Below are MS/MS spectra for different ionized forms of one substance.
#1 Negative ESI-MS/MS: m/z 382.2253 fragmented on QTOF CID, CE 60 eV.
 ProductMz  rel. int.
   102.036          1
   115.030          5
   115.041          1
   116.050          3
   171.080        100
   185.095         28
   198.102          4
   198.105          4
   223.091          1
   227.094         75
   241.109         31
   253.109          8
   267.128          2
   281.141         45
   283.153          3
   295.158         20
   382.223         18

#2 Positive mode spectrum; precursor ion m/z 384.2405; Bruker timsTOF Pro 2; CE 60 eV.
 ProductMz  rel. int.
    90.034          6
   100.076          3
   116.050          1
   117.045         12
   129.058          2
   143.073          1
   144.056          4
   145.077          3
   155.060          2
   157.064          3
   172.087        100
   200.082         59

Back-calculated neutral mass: 383.2326 from 382.2253 as [M-H]-, 383.2332 from 384.2405 as [M+H]+.
Question: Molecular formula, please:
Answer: C21H29N5O2
Question: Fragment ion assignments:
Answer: from the [M-H]- precursor, 281.141 C16H17N4O-; 241.109 C13H13N4O-; 227.094 C12H11N4O-; 185.095 C13H13O-; 171.080 C12H11O-
Question: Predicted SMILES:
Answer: CCc1nc(-c2ccc(C(=O)N3CCCC(CN4CCOCC4)C3)cc2)n[nH]1
